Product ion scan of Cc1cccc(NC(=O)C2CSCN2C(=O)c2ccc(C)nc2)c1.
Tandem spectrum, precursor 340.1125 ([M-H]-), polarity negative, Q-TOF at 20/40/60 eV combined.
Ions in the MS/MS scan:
mz = 84.976 92.051 106.067 161.072 179.029 192.049 225.103 340.113
Abundance = 0.288 0.131 0.231 0.164 0.116 1.000 0.101 0.315
